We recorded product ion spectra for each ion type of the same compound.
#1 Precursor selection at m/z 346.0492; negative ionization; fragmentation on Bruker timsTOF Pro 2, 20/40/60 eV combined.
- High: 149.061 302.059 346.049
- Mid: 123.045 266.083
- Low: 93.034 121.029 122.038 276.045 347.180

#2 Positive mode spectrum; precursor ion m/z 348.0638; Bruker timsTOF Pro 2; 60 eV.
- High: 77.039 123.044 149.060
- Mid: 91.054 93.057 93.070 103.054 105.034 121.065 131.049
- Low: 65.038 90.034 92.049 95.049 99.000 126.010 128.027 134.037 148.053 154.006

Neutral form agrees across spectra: 347.0565 from 346.0492 as [M-H]-; 347.0565 from 348.0638 as [M+H]+.
{"formula": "C17H14ClNO5", "fragments": "from the [M+H]+ precursor, 149.060 C9H9O2+; 123.044 C7H7O2+; 121.065 C8H9O+; 105.034 C7H5O+; 77.039 C6H5+", "name": "3-chloro-5-[2-(2,3-dihydro-1,4-benzodioxin-6-yl)acetamido]benzoic acid", "smiles": "O=C(Cc1ccc2c(c1)OCCO2)Nc1cc(Cl)cc(C(=O)O)c1"}
